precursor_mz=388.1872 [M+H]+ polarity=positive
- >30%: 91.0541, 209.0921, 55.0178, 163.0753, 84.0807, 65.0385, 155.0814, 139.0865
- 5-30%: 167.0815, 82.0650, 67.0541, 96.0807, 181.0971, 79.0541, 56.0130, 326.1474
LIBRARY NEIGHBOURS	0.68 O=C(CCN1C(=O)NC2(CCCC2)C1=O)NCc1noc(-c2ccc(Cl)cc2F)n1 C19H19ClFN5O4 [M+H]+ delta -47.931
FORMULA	C20H25N3O5
FRAGMENTS	209.0921 C10H13N2O3+; 91.0541 C7H7+; 55.0178 C3H3O+
SMILES	O=C(CCN1C(=O)NC2(CCCC2)C1=O)NCCc1ccc2c(c1)OCCO2
INSTRUMENT	Orbitrap ID-X, MSn scans merged into one pseudo-MS2
COLLISION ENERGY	stepped or merged NCE 20/30/40/60
